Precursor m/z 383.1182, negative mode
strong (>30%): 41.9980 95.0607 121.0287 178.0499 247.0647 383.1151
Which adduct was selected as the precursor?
[M-H]-
Which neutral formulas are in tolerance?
C11H21F5N4O3S (+0.1 ppm), C19H20N4O3S (-0.4 ppm), C19H23ClF2N2S (+4.2 ppm); 64 CHNOPSFCl formulas within 5 ppm
From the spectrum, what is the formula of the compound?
C19H20N4O3S
SMILES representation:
C(=O)(NCCc1csc(-n2nc(C)cc2C)n1)c1ccc(C(=O)OC)cc1
Which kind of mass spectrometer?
Orbitrap ID-X
Which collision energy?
NCE 30
